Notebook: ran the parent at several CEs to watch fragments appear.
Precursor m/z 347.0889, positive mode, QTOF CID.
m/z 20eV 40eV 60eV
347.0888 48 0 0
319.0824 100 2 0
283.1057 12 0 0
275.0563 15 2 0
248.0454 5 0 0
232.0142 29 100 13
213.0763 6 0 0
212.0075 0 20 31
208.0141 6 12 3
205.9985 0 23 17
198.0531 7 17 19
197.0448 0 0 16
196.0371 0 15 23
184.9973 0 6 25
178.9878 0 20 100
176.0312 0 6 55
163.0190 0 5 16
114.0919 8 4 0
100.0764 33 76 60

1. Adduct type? [M+H]+
2. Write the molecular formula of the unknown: C14H14ClF3N4O
3. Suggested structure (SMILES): c1(Cl)ccc(C(F)(F)F)cc1-n1cc(CN2CCOCC2)nn1
